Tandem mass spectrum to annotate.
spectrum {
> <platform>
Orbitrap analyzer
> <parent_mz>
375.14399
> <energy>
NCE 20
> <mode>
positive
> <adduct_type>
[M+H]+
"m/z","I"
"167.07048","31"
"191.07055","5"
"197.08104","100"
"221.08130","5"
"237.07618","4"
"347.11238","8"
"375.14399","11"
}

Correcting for [M+H]+, the parent compound comes out at 375.14399 - 1.0073 = 374.1367 Da.
Mass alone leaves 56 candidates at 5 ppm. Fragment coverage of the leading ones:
C20H22O7 +0.4 ppm, 100%
C18H24F2O4S +1.0 ppm, 100%
C15H23ClN4O5 +2.7 ppm, 100%
Equal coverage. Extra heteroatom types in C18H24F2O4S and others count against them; C20H22O7 stands (+0.4 ppm, RDBE 10).
Explained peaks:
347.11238 C18H19O7+, loss of ethylene (C2H4)
237.07618 C12H13O5+, loss of C8H10O2
221.08130 C12H13O4+, loss of C8H10O3
197.08104 C10H13O4+, loss of C10H10O3
191.07055 C11H11O3+, loss of C9H12O4
167.07048 C9H11O3+, loss of C11H12O4
The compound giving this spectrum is 2,3,8,9,10-pentamethoxy-6a,11a-dihydro-6H-[1]benzofuro[3,2-c]chromene, C20H22O7, SMILES COc1cc2c(cc1OC)C1Oc3c(cc(OC)c(OC)c3OC)C1CO2.
